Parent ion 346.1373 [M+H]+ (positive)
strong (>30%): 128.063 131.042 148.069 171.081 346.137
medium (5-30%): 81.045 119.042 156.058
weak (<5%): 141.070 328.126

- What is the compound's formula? C18H17F2N3O2
- What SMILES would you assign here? COc1ccc2cccc(CC(=O)NCc3nccn3C(F)F)c2c1
- Which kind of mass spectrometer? Bruker timsTOF Pro 2
- Energy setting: stepped 20/40/60 eV
- CCS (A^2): 172.0
